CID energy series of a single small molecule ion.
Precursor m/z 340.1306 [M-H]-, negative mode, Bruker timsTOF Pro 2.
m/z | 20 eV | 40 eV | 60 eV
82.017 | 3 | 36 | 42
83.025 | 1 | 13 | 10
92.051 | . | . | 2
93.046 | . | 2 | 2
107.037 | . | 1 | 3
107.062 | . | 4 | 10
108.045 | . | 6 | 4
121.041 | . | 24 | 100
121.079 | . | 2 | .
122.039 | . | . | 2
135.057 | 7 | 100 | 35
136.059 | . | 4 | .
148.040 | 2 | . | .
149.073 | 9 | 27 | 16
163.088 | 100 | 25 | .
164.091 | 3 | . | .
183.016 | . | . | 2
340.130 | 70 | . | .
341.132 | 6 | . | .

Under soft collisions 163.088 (C9H11N2O-) leads; under hard collisions 121.041 (C6H5N2O-) leads.
1. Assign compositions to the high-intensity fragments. 163.088 C9H11N2O-, 149.073 C8H9N2O-, 135.057 C7H7N2O-, 121.041 C6H5N2O-, 107.062 C6H7N2-
2. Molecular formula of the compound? C18H19N3O4
3. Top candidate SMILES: O=C(Cn1cnc(C2CCC2)cc1=O)NCc1ccc2c(c1)OCO2
